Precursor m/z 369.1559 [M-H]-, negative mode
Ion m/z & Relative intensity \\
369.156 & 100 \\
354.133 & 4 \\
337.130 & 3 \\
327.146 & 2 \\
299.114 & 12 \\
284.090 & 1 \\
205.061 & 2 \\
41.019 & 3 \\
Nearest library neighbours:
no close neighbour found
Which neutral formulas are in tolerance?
C13H23N8O3P (+0.3 ppm), C14H22F4N4O3 (+1.0 ppm), C12H24F6N4S (+1.6 ppm), C19H22N4O4 (-2.5 ppm), C19H27FO4S (+4.8 ppm); 38 CHNOPSFCl formulas within 5 ppm
Which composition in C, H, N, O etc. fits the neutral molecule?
C19H22N4O4
MS2 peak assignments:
354.133 C18H18N4O4-, 337.130 C18H17N4O3-, 299.114 C15H15N4O3-
Q: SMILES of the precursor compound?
c1c(NC(C)=O)ccc(OC)c1NC(=O)c1ccnc(NC(=O)C(C)C)c1
Instrument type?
Orbitrap ID-X
Collision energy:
NCE 20%
